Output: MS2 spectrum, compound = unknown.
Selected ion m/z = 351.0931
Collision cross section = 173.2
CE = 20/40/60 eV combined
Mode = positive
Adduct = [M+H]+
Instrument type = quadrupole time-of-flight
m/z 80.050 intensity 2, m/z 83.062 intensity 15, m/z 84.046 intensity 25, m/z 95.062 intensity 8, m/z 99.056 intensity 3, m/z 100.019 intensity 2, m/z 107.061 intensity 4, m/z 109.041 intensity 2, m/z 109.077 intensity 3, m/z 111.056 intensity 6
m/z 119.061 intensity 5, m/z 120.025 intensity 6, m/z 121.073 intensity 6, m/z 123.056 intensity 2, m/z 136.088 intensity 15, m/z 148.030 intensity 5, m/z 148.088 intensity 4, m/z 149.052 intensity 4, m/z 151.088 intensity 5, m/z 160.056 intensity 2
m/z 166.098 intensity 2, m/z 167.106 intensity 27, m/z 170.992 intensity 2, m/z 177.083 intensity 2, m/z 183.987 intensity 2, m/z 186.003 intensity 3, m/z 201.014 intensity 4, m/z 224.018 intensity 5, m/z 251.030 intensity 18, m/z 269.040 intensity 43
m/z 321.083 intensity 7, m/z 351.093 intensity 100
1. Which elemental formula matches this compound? C15H15FN4O3S
2. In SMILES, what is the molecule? Cn1cc(C2OCCC2NS(=O)(=O)c2cccc(F)c2C#N)cn1
